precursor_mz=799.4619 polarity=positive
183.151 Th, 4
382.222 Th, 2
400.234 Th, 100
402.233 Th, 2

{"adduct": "[2M+H]+", "neutral_mass": "399.2270", "formula": "C21H29N5O3", "smiles": "C1CCN(C(=O)CCc2c(C)nc3cc(O)nn3c2C)CC1N1CCCCC1=O", "instrument": "Bruker timsTOF Pro 2", "collision_energy": "20/40/60 eV combined"}
